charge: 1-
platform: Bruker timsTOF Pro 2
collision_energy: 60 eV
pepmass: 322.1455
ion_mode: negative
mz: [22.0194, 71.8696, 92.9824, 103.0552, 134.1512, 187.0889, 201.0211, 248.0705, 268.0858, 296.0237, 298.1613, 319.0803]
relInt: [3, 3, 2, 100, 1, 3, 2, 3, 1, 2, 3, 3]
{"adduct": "[M-H]-", "formula": "C20H21NO3", "smiles": "O=C(O)c1ccccc1CCNC(=O)C1(c2ccccc2)CCC1"}
